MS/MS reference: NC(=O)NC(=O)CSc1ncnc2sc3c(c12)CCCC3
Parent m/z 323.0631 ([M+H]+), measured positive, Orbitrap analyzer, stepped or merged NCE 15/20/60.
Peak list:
88.9522	24
160.0211	56
162.0368	36
174.0369	47	C10H8NS+
187.0321	132	C10H7N2S+
201.0479	24
219.0044	83	C10H7N2S2+
220.0123	64	C10H8N2S2+
235.0356	595	C11H11N2S2+
263.0306	999	C12H11N2OS2+
306.0365	311	C13H12N3O2S2+
